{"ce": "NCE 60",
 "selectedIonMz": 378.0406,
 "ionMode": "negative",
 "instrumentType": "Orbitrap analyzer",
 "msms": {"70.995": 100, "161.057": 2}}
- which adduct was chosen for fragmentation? [M+Cl]-
- Possible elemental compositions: C13H12F3N5OS (-0.8 ppm), C12H15Cl2N7O (-0.9 ppm), C17H17Cl2F2N (+1.7 ppm), C10H19ClFN5OS2 (+2.5 ppm); 47 CHNOPSFCl formulas within 5 ppm
- Give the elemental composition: C13H12F3N5OS
- Elemental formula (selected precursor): C13H12ClF3N5OS-
- What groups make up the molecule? amide; pyridine; trifluoromethyl
- Identify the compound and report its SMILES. Cc1nnsc1C(=O)NC1CN(c2cc(C(F)(F)F)ccn2)C1
